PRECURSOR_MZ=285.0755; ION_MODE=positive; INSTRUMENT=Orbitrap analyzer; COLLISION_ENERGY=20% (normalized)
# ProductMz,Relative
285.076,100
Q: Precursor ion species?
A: [M+H]+
Q: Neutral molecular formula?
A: C16H12O5
